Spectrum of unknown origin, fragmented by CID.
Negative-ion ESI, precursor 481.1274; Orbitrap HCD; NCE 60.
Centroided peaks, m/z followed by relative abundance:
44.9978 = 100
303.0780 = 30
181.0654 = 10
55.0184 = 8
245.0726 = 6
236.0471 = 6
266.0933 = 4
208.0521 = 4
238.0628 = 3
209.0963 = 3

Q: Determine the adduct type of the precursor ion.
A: [M+HCOO]-
Q: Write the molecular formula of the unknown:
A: C22H25ClO7
Q: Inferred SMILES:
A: CCOc1ccc(Cc2cc(C34OCC(CO)(O3)C(O)C(O)C4O)ccc2Cl)cc1
Q: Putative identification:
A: Ertugliflozin
